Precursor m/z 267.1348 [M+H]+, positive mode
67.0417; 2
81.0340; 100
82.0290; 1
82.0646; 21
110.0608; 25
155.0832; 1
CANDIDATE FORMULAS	C13H18N2O4 (+3.3 ppm), C11H23FN2S2 (-4.3 ppm), C11H15FN6O (-6.1 ppm); 17 CHNOPSFCl formulas within 10 ppm
FORMULA	C13H18N2O4
PRECURSOR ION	C13H19N2O4+
FRAGMENTS	110.0608 C6H8NO+, 82.0646 C5H8N+, 81.0340 C5H5O+
SMILES	COCCN1CC(C(=O)NCc2ccco2)CC1=O
INSTRUMENT	Bruker timsTOF Pro 2
COLLISION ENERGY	60 eV
CCS	161.0
